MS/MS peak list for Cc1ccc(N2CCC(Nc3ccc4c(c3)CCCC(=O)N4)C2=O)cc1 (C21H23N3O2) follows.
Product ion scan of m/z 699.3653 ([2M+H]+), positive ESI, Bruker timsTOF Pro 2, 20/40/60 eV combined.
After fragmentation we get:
# LARGE (above 30% of base peak)
350.1877
# MEDIUM (5-30%)
120.0815,203.1185,243.1129
# SMALL (below 5%)
174.0921
CCS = 272.4
